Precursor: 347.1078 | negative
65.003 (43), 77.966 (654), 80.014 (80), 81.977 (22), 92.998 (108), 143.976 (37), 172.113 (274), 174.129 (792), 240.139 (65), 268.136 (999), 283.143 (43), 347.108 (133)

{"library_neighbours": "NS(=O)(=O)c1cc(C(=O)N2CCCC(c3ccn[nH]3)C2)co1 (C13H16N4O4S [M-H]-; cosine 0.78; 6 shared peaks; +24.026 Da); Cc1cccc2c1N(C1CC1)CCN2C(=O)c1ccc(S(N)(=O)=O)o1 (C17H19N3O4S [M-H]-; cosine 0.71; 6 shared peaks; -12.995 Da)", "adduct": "[M-H]-", "formula": "C17H20N2O4S", "smiles": "O=S(N)(=O)c1cc(C(=O)N2CCc3cc(C(C)(C)C)ccc32)co1", "instrument": "Bruker timsTOF Pro 2", "collision_energy": "40 eV", "ccs": "198.1"}
